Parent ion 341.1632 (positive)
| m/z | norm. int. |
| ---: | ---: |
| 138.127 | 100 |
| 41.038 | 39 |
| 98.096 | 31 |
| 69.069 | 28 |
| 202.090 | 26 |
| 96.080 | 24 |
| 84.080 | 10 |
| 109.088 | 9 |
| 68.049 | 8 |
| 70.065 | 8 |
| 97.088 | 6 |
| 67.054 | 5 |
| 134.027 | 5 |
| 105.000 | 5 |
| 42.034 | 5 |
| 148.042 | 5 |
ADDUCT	[M+H]+
FORMULA	C15H24N4O3S
FRAGMENTS	202.090 C9H16NO2S+; 109.088 C7H11N+; 98.096 C6H12N+; 96.080 C6H10N+; 84.080 C5H10N+; 69.069 C5H9+; 68.049 C4H6N+; 41.038 C3H5+
RDBE	6
GROUPS	methoxy, sulfonamide, piperidine
SMILES	C1CC(CN(C)c2nccnc2OC)CCN1S(=O)(=O)C1CC1
INSTRUMENT	Orbitrap ID-X
COLLISION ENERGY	NCE 60
